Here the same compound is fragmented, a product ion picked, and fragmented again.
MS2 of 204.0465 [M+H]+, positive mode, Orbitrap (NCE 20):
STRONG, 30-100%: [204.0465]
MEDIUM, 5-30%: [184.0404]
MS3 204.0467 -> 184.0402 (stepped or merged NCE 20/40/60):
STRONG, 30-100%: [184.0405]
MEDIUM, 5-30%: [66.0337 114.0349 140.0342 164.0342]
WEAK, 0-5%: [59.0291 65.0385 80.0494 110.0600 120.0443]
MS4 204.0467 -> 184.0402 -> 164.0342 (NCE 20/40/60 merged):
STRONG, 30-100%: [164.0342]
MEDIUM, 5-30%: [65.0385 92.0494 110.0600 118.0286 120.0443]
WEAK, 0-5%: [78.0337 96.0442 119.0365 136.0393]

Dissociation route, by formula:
C8H8F2NO3+ -(FH)-> C8H7FNO3+ -(FH)-> C8H6NO3+
formula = C8H7F2NO3
smiles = O=C(O)c1ccn(CC(F)F)c(=O)c1
